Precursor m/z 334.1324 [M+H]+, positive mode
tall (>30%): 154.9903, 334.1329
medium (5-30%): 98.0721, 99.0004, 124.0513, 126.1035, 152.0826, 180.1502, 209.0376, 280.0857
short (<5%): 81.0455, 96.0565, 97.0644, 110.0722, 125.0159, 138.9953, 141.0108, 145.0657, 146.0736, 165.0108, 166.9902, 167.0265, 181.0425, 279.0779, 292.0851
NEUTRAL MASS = 333.1244
FORMULA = C17H20ClN3O2
FRAGMENTS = 280.0857 C13H15ClN3O2+, 154.9903 C7H4ClO2+, 152.0826 C7H10N3O+, 126.1035 C6H12N3+, 99.0004 C5H4Cl+
GROUPS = amide; benzene ring; pyrazole; aryl chloride
SMILES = CCn1ncc(C)c1NC(=O)c1c(Cl)cccc1OCC1CC1
INSTRUMENT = Bruker timsTOF Pro 2
COLLISION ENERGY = stepped 20/40/60 eV
CCS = 177.1
